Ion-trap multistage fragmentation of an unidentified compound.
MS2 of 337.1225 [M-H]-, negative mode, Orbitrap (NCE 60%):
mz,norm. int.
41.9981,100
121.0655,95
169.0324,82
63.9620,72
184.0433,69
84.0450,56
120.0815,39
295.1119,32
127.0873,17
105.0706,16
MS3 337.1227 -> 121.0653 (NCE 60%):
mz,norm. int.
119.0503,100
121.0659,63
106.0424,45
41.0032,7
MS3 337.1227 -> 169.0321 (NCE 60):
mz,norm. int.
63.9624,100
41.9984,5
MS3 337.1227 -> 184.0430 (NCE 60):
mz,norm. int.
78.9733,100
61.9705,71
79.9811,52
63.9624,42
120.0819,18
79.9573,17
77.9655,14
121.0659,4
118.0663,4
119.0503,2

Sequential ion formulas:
C16H21N2O4S- -(C8H12N2O2)-> C8H9O2S-
C16H21N2O4S- -(C8H11NO2)-> C8H10NO2S-
1. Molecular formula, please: C16H22N2O4S
2. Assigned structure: C1CCC(C(=O)NS(=O)(=O)c2ccc(C)c(C)c2)CN1C(C)=O
